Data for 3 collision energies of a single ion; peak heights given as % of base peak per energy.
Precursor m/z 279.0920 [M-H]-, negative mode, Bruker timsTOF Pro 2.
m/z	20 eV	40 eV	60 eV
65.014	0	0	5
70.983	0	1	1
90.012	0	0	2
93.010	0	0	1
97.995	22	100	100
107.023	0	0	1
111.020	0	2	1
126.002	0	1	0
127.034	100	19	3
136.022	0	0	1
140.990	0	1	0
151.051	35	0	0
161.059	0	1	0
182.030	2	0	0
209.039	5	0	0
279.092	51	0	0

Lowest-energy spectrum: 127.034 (C5H7N2S-) on top. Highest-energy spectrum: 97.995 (C3H2N2S-) on top.
Fragments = 151.051 C7H7N2O2-; 127.034 C5H7N2S-; 97.995 C3H2N2S-
Formula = C12H16N4O2S
Smiles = CCNc1ncc(C(=O)N2CC3CC2(C(N)=O)C3)s1
